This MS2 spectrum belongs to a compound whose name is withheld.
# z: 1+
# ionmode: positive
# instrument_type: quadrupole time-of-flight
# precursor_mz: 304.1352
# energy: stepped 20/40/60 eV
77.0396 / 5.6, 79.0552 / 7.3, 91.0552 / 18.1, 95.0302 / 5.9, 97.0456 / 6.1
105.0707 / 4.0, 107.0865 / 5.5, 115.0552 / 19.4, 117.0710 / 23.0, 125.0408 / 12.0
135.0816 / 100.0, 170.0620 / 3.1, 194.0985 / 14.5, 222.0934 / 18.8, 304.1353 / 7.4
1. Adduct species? [M+H]+
2. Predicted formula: C17H18FNO3
3. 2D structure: Cc1ccc(C2CCCN2C(=O)COc2ccccc2F)o1
